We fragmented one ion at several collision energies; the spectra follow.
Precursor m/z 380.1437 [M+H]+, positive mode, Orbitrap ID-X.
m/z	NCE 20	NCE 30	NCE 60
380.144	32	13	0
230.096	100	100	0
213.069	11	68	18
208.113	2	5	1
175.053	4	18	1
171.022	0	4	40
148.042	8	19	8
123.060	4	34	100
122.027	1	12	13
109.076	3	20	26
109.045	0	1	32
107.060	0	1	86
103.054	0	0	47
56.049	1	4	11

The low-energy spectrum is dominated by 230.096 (C9H16N3O2S+), the high-energy spectrum by 123.060 (C8H8F+).
Major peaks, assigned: 230.096 C9H16N3O2S+; 213.069 C9H13N2O2S+; 175.053 C6H11N2O2S+; 171.022 C6H7N2O2S+; 148.042 C5H10NO2S+; 123.060 C8H8F+; 122.027 C3H8NO2S+; 109.076 C6H9N2+
What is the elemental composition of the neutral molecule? C18H22FN3O3S
What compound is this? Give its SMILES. Cn1cc(C2CS(=O)(=O)CCCN2C(=O)CCc2ccccc2F)cn1
